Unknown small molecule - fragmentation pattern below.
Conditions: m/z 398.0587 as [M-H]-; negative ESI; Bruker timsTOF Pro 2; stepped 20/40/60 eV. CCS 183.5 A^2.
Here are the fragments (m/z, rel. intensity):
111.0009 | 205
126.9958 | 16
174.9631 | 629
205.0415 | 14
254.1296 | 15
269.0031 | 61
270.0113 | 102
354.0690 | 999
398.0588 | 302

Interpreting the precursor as [M-H]- gives M = 398.0587 + 1.0073, i.e. 399.0660 Da.
206 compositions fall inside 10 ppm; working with C16H18ClN3O5S (+1.0 ppm; RDBE 9).
Peak-by-peak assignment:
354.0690 C15H17ClN3O3S-, loss of carbon dioxide (CO2)
270.0113 C10H9ClN3O2S-, loss of C6H8O3
174.9631 C6H4ClO2S-, loss of C10H13N3O3
111.0009 C6H4Cl-, loss of C10H13N3O5S
Annotated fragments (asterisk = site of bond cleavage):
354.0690 *c1ccc(S(=O)(=O)Nc2cnn(C3CCOCC3)c2C)c(Cl)c1
270.0113 *c1ccc(S(=O)(=O)Nc2cnn(*)c2C)c(Cl)c1
174.9631 *c1ccc(S(*)(=O)=O)c(Cl)c1
111.0009 *c1ccc(*)c(Cl)c1
Output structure Cc1c(NS(=O)(=O)c2ccc(C(=O)O)cc2Cl)cnn1C1CCOCC1, formula C16H18ClN3O5S.
